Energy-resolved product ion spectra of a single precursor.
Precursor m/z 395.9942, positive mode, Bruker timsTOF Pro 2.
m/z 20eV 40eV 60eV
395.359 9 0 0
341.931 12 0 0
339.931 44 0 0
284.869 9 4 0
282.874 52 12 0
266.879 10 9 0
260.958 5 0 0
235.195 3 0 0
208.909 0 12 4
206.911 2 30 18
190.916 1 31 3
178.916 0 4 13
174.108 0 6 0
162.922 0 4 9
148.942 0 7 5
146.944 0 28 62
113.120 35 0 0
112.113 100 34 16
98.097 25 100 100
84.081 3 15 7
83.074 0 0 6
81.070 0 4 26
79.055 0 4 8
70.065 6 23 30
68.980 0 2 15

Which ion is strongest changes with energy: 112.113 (C7H14N+) at the low end, 98.097 (C6H12N+) at the high end.
1. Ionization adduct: [M+H]+
2. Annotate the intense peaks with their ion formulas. 339.931 C9H11BrNO4S2+, 282.874 C6H4BrO4S2+, 266.879 C6H4BrO3S2+, 206.911 C5H4BrO2S+, 190.916 C5H4BrOS+, 178.916 C4H4BrOS+, 113.120 C7H15N+, 112.113 C7H14N+
3. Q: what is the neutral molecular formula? C13H18BrNO4S2
4. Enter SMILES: COC(=O)c1cc(Br)c(S(=O)(=O)N(CC(C)C)C2CC2)s1
